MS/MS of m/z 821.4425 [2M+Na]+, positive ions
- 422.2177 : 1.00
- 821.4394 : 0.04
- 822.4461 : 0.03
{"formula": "C21H29N5O3", "instrument": "Bruker timsTOF Pro 2", "collision_energy": "20 eV", "ccs": "275.4"}
